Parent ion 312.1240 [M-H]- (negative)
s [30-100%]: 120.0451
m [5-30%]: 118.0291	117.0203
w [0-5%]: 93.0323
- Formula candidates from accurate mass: C18H19NO4 (-0.4 ppm), C13H20ClN5O2 (+2.3 ppm), C11H24FN3O2S2 (+6.0 ppm); 36 CHNOPSFCl formulas within 10 ppm
- Top-ranked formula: C18H19NO4
- Peak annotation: 120.0451 C7H6NO-, 118.0291 C7H4NO-
- Any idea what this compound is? 2-[(2,5-dimethylphenyl)formamido]-2-(4-methoxyphenyl)acetic acid
- Deduced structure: N(C(=O)c1cc(C)ccc1C)C(C(=O)O)c1ccc(OC)cc1
- Instrument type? Bruker timsTOF Pro 2
- Collision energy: 60 eV
- Collision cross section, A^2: 267.1
